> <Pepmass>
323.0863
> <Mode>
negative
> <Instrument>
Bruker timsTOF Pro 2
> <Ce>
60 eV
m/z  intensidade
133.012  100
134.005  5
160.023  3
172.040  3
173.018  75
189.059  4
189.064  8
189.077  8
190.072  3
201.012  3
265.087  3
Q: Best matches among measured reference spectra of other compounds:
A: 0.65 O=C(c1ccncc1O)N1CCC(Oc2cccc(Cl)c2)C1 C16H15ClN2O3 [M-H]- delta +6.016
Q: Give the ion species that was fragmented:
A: [M-H]-
Q: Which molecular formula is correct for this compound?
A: C18H16N2O2S
Q: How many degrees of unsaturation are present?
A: 12
Q: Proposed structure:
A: COC(C(=O)Nc1nc(-c2ccccc2)cs1)c1ccccc1
Q: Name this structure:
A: 2-methoxy-2-phenyl-N-(4-phenyl-1,3-thiazol-2-yl)acetamide
